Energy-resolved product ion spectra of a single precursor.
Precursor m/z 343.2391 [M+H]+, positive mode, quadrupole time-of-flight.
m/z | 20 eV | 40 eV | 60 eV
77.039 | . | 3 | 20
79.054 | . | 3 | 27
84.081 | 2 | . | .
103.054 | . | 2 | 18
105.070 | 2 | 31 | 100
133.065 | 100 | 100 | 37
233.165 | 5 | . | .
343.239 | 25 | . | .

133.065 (C9H9O+) rules the low-energy spectrum, and 105.070 (C8H9+) rules the high-energy one.
Label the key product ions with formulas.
133.065 C9H9O+; 105.070 C8H9+; 103.054 C8H7+; 79.054 C6H7+; 77.039 C6H5+
Empirical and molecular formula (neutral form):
C21H30N2O2
2D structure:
Cc1ccc(C(=O)N2CCC(NC(=O)C3CCCCC3)CC2)c(C)c1
